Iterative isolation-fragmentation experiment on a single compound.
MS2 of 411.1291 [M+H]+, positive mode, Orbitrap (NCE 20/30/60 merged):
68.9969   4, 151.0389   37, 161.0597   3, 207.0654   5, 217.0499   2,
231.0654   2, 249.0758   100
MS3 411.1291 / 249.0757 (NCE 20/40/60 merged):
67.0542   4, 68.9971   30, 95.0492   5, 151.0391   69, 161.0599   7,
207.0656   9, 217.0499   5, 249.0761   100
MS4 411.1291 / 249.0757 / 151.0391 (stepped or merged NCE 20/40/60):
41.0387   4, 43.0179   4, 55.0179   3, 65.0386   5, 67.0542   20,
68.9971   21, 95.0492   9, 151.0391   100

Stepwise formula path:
C19H23O10+, minus C6H10O5 gives C13H13O5+, minus C5H6O2 gives C8H7O3+
Best-fit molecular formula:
C19H22O10
Structural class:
Carbohydrates and carbohydrate conjugates
Top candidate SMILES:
C1(O)C(O)C(CO)OC(Oc2cc(O)cc(C)c2-c2cc(OC)cc(=O)o2)C1O
What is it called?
Aloenin
